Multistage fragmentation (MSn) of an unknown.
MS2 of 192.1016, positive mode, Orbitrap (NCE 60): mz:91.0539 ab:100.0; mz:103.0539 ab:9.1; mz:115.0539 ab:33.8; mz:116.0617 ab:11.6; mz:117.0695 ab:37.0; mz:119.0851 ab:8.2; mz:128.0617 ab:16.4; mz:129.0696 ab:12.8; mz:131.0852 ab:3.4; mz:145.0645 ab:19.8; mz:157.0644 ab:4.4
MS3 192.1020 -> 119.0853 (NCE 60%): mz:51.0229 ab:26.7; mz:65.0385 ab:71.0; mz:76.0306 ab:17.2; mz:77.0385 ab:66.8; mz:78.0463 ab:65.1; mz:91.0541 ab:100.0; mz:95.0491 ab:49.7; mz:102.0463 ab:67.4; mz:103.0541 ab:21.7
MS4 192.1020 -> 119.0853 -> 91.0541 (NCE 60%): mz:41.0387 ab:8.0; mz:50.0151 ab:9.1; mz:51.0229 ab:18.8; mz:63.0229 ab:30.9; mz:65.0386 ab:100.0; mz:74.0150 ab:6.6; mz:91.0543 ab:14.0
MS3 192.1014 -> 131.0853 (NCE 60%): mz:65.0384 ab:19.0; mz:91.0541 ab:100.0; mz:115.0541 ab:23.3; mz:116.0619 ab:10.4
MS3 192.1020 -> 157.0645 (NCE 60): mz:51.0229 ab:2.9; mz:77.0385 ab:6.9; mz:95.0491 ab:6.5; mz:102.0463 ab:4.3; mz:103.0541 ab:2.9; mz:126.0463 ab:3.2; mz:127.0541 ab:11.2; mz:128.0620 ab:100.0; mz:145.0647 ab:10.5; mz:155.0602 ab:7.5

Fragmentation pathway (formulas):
C11H14NO2+ -(C2H3NO2)-> C9H11+ -(C2H4)-> C7H7+
C11H14NO2+ -(CH3NO2)-> C10H11+
C11H14NO2+ -(H5NO)-> C11H9O+
Adduct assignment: [M+H]+
So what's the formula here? C11H13NO2
Can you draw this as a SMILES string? O=C(O)c1ccc2c(c1)CCNCC2
